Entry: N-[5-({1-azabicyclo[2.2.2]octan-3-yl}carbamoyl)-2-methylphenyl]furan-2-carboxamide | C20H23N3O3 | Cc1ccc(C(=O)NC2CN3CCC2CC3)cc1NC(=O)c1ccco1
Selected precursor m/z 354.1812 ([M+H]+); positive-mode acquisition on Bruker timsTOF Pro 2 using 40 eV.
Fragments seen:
81.0709;6%
82.0659;10%
110.0972;44%
128.1078;4%
172.0765;5%
200.0715;15%
228.0666;100%
354.1822;34%
CCS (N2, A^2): 196.9
